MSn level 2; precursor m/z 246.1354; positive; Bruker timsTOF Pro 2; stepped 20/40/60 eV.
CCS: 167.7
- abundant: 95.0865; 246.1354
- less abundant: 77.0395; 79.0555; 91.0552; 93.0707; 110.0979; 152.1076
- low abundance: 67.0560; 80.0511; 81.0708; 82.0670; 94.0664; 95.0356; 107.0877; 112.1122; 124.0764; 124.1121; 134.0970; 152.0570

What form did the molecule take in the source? [M+H]+. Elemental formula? C12H15N5O. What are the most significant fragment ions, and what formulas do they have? 152.1076 C9H14NO+; 110.0979 C7H12N+; 95.0865 C7H11+. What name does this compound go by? N-({[1,1'-bi(cyclopropane)]-1-yl}methyl)-2-(3-cyano-1H-1,2,4-triazol-1-yl)acetamide. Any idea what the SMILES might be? N#Cc1ncn(CC(=O)NCC2(C3CC3)CC2)n1.
